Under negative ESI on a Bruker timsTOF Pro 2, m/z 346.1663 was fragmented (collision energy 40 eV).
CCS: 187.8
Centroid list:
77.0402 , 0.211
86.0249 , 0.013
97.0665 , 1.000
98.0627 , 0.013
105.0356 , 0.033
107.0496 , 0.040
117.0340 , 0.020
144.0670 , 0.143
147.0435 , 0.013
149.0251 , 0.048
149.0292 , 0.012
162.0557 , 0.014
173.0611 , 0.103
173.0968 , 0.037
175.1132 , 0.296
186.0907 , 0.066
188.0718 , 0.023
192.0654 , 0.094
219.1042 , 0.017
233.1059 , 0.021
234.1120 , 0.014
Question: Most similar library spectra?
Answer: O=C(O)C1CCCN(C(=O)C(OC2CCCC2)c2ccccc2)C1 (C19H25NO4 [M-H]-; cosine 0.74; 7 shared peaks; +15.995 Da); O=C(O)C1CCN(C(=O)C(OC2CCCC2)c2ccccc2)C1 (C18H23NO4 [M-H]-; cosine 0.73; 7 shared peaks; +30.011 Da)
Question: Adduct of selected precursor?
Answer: [M-H]-
Question: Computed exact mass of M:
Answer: 347.1733
Question: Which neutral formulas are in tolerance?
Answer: C19H25NO5 (+0.9 ppm), C16H26FNO6 (-2.4 ppm), C20H26FNOS (+4.8 ppm), C17H24F3NO3 (+7.9 ppm), C23H25NS (+8.1 ppm); 42 CHNOPSFCl formulas within 10 ppm
Question: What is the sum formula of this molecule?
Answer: C19H25NO5
Question: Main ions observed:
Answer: 192.0654 C10H10NO3-; 186.0907 C12H12NO-; 175.1132 C12H15O-; 173.0611 C11H9O2-; 144.0670 C6H10NO3-; 107.0496 C7H7O-; 97.0665 C6H9O-; 77.0402 C6H5-
Question: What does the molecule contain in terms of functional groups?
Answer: carboxylic acid, amide, benzene ring, morpholine
Question: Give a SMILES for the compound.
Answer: C1CCC(OC(C(=O)N2CCOC(CC(=O)O)C2)c2ccccc2)C1
